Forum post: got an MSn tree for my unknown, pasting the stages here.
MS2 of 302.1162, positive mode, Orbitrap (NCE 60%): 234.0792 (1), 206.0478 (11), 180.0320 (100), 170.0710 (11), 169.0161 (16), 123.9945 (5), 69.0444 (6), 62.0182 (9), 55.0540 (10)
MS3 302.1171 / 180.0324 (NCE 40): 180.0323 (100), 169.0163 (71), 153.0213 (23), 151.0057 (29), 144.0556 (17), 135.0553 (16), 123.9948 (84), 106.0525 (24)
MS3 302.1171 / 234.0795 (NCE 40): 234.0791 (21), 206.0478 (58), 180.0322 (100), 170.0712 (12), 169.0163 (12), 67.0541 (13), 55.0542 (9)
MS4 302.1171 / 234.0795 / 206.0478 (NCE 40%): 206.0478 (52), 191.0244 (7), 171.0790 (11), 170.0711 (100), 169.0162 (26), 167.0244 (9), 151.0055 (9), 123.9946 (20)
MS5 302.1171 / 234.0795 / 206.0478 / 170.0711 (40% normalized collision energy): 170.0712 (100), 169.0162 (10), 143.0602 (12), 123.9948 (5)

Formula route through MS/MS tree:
C15H17ClN5+, minus C7H10N2 gives C8H7ClN3+
C15H17ClN5+, minus C3H4N2 gives C12H13ClN3+, minus C2H4 gives C10H9ClN3+, minus ClH gives C10H8N3+
Question: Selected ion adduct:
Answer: [M+H]+
Question: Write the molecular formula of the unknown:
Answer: C15H16ClN5
Question: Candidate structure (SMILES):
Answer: Cc1nc(N2CCC(n3ccnc3)CC2)c(Cl)cc1C#N
Question: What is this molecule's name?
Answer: 5-chloro-6-[4-(1H-imidazol-1-yl)piperidin-1-yl]-2-methylpyridine-3-carbonitrile
